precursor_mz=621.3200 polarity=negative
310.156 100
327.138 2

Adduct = [2M-H]-
Formula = C18H21N3O2
Instrument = Bruker timsTOF Pro 2
Collision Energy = 20 eV
